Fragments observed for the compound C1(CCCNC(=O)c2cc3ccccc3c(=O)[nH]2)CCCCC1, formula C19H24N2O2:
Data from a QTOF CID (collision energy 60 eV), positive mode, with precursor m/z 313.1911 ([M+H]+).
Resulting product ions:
strong (>30%): 89.039 144.045 [C9H6NO+]
medium (5-30%): 117.034
weak (<5%): 116.050 [C8H6N+] 162.056
CCS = 185.2
